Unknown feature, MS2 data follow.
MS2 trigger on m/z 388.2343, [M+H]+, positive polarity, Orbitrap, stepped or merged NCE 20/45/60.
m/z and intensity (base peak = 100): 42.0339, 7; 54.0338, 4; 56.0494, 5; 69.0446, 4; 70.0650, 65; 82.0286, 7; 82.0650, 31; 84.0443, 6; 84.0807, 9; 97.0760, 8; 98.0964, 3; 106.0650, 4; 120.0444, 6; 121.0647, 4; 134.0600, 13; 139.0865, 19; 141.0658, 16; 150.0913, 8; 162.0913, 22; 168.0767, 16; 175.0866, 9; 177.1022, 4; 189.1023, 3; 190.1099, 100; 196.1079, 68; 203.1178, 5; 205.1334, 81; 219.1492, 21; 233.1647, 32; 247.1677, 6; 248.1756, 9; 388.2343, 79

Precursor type [M+H]+; M(neutral) = 388.2343 - 1.0073 = 387.2270 Da.
The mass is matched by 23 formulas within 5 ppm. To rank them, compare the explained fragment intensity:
C20H29N5O3 0.0 ppm, 100%
C14H30N9O2P +2.6 ppm, 100%
C17H30FN5O4 -3.0 ppm, 97%
C18H34N3O4P -4.3 ppm, 97%
C15H30ClN9O +2.2 ppm, 80%
Parsimony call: C20H29N5O3 (0.0 ppm, RDBE 9) beats C14H30N9O2P, which covers the fragments equally but needs more heteroatom kinds.
Annotated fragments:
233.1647 C14H21N2O+, loss of C6H9N3O2
219.1492 C13H19N2O+, loss of C7H11N3O2
205.1334 C12H17N2O+, loss of C8H13N3O2
196.1079 C9H14N3O2+, loss of C11H16N2O
168.0767 C7H10N3O2+, loss of C13H20N2O
162.0913 C10H12NO+, loss of C10H18N4O2
141.0658 C6H9N2O2+, loss of C14H21N3O
82.0650 C5H8N+, loss of C15H22N4O3
70.0650 C4H8N+, loss of C16H22N4O3
Putative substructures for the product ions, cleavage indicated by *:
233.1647 *CCCN1CCN(c2ccccc2OC)CC1
219.1492 *CCN1CCN(c2ccccc2OC)CC1
205.1334 *CN1CCN(c2ccccc2OC)CC1
196.1079 *CCCNc1cc(=O)n(C)c(=O)n1C
Identified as urapidil (C20H29N5O3); SMILES: COc1ccccc1N1CCN(CCCNc2cc(=O)n(C)c(=O)n2C)CC1
Compound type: Piperazines
